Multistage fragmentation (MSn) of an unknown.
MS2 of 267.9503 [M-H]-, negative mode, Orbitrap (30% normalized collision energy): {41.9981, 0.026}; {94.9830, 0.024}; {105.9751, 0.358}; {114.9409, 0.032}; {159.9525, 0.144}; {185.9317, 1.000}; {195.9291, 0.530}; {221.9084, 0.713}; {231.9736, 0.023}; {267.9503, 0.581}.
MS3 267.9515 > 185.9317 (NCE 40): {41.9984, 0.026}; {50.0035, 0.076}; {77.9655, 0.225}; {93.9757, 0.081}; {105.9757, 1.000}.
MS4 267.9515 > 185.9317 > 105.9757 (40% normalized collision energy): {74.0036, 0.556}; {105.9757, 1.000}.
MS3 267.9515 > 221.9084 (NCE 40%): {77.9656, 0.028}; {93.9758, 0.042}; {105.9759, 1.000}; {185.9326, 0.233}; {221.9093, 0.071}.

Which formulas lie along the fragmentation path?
C7H7ClNO4S2- -(C2H7ClO)-> C5NO3S2-
C7H7ClNO4S2- -(C2H6O)-> C5HClNO3S2-
{"formula": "C7H8ClNO4S2", "smiles": "CCOC(=O)NS(=O)(=O)c1ccc(Cl)s1"}
